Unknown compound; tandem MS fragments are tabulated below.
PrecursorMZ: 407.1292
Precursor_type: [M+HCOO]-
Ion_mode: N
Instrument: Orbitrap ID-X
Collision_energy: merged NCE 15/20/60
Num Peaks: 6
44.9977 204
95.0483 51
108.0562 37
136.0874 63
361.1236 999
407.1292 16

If [M+HCOO]- is correct, the neutral compound is 407.1292 - 44.9982 = 362.1310 Da.
Formula: C18H20ClFN4O, +0.1 ppm, RDBE 10 (one of 53 candidates at 5 ppm).
Given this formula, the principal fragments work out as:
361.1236 C18H19ClFN4O-, loss of formic acid from the adduct (CH2O2)
136.0874 C7H10N3-, loss of C12H11ClFNO3
108.0562 C5H6N3-, loss of C14H15ClFNO3
95.0483 C4H5N3-, loss of C15H16ClFNO3
Which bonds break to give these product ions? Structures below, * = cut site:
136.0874 *C1CCc2nnc(C)n2C1
Best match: Cc1nnc2n1CC(C(=O)NCC1(c3ccc(F)cc3Cl)CC1)CC2 [C18H20ClFN4O]
